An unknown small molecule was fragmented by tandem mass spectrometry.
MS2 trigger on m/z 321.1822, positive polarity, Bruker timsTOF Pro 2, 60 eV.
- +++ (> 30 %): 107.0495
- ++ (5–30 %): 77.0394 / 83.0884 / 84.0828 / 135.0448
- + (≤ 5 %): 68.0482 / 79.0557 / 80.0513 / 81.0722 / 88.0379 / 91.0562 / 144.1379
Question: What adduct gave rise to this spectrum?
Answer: [M+H]+
Question: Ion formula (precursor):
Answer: C17H25N2O4+
Question: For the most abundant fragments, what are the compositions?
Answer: 135.0448 C8H7O2+, 107.0495 C7H7O+, 84.0828 C5H10N+, 79.0557 C6H7+, 77.0394 C6H5+
Question: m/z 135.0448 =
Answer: C8H7O2+
Question: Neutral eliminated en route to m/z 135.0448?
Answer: C9H18N2O2
Question: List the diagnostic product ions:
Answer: 91.0562 = benzyl/tropylium; 77.0394 = phenyl
Question: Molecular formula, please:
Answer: C17H24N2O4
Question: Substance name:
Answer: 4-({[3-(2-methylpropyl)morpholine-4-carbonyl]amino}methyl)benzoic acid
Question: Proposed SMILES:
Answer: CC(C)CC1COCCN1C(=O)NCc1ccc(C(=O)O)cc1
